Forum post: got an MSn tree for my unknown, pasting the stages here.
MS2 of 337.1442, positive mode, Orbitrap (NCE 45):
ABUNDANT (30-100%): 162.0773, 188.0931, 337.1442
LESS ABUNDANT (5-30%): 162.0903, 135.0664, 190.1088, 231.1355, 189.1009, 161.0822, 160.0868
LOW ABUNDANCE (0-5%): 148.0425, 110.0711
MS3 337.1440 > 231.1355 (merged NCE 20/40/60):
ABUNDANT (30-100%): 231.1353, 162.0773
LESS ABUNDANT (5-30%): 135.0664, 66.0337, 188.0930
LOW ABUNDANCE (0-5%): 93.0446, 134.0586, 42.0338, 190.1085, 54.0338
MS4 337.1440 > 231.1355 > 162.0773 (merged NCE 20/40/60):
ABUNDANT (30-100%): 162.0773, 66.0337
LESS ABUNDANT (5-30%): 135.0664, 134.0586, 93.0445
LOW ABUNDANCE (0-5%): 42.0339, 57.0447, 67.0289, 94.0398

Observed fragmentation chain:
C14H21N6O2S+ -(C3H6O2S)-> C11H15N6+ -(C4H7N)-> C7H8N5+
- Adduct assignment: [M+H]+
- Identify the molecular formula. C14H20N6O2S
- Which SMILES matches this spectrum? Cc1nnc2ccc(N3CC(CN(C)S(=O)(=O)C4CC4)C3)nn12
